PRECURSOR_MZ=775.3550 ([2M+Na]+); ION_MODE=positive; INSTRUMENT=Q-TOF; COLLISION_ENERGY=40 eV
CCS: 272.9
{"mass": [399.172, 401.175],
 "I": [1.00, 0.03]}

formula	C18H22F2N6O
